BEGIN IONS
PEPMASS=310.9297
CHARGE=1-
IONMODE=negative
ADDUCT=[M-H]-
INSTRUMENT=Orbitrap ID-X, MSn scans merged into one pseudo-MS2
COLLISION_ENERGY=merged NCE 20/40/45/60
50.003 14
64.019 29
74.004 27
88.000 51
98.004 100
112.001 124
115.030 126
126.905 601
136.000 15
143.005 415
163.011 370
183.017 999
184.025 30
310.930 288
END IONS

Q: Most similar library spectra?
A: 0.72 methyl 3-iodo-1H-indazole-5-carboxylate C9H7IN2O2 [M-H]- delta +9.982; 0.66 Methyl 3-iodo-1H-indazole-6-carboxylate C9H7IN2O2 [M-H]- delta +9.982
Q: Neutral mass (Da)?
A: 311.9371
Q: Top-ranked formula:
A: C8H4F3IN2
Q: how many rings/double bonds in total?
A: 6
Q: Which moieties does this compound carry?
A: benzene ring, pyrazole, trifluoromethyl
Q: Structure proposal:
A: FC(F)(F)c1ccc2c(I)[nH]nc2c1
